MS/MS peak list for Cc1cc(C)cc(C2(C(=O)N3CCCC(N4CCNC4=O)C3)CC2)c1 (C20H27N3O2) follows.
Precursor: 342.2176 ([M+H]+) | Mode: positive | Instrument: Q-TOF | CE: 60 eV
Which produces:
DOMINANT (>30%): 105.0701 [C8H9+], 106.0655 [C7H8N+], 115.0545 [C9H7+], 129.0699 [C10H9+], 130.0781 [C10H10+], 145.1015 [C11H13+]. INTERMEDIATE (5-30%): 77.0387 [C6H5+], 78.0340 [C5H4N+], 79.0546 [C6H7+], 91.0545 [C7H7+], 103.0547 [C8H7+], 117.0699 [C9H9+], 127.0545 [C10H7+], 128.0623 [C10H8+], 143.0858 [C11H11+].
CCS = 181.8
